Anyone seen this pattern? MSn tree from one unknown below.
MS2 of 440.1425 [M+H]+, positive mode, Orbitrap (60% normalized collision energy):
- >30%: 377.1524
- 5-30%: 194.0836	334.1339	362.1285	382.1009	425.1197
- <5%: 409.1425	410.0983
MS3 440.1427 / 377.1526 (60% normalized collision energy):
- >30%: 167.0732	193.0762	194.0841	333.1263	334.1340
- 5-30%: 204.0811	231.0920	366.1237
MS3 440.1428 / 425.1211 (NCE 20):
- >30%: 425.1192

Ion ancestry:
C26H22N3O2S+, minus CH3OS gives C25H19N3O+
C26H22N3O2S+, minus CH3 gives C25H19N3O2S+
- Provide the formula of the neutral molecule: C26H21N3O2S
- Predicted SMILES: COc1ccc2cc(-c3nc(-c4ccc([S+](C)[O-])cc4)[nH]c3-c3ccncc3)ccc2c1
